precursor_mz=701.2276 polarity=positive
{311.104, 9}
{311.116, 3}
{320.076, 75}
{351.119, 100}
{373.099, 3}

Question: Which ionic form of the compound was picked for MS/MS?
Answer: [2M+H]+
Question: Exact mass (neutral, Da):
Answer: 350.1103
Question: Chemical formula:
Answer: C15H13F3N6O
Question: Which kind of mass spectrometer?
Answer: Bruker timsTOF Pro 2
Question: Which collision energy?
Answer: 40 eV
Question: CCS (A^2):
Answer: 233.6
